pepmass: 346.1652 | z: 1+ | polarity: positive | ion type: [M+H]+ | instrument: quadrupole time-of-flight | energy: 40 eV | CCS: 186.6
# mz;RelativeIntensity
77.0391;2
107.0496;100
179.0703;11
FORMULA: C19H23NO5
PRECURSOR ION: C19H24NO5+
FRAGMENTS: 179.0703 C10H11O3+; 107.0496 C7H7O+
SMILES: Cc1ccc(C2COCCN2Cc2ccc(OC(C)C(=O)O)cc2)o1
